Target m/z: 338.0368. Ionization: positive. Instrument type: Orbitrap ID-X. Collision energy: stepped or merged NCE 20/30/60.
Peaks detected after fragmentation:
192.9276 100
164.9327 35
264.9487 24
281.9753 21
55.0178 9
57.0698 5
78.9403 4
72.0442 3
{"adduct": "[M+H]+", "fragments": "264.9487 C9H7Cl2O3S+; 192.9276 C6H3Cl2OS+; 164.9327 C5H3Cl2S+", "diagnostic_ions": "57.0698 = butyl cation", "formula": "C13H17Cl2NO3S", "rdbe": "5", "smiles": "CC(C)(C)NC(=O)CCS(=O)(=O)c1cc(Cl)ccc1Cl"}
